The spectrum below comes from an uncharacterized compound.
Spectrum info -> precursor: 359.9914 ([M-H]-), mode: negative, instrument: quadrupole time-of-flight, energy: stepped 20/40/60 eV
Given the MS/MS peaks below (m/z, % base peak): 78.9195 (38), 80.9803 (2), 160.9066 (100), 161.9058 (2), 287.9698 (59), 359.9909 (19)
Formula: C13H16BrNO4S
Name: 3-[1-(5-bromothiophen-2-yl)-N-(oxan-4-yl)formamido]propanoic acid
Smiles: O=C(O)CCN(C(=O)c1ccc(Br)s1)C1CCOCC1
